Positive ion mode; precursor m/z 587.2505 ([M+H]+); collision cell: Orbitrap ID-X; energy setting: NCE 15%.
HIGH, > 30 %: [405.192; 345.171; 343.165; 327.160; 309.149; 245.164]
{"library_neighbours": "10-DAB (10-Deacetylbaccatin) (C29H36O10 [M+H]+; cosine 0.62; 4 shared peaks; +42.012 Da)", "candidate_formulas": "C31H38O11 (+3.1 ppm), C28H39ClF3N4O2P (-3.2 ppm), C16H41F2N10O5PS2 (+4.0 ppm); 291 CHNOPSFCl formulas within 5 ppm", "formula": "C31H38O11", "fragments": "405.192 C22H29O7+; 345.171 C20H25O5+; 327.160 C20H23O4+; 309.149 C20H21O3+", "rdbe": "13", "groups": "ester, ketone, alcohol, benzene ring", "smiles": "CC(=O)OC1C(=O)C2(C)C(O)CC3OCC3(OC(C)=O)C2C(OC(=O)c2ccccc2)C2(O)CC(O)C(C)=C1C2(C)C", "name": "Baccatin III", "main_genus": "Taxus"}
